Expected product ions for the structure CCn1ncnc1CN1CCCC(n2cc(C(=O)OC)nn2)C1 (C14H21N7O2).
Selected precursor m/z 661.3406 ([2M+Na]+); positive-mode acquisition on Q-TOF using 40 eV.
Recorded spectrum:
strong (>30%): 342.1653 193.1455 314.1598
weak (<5%): 284.1483 96.0817
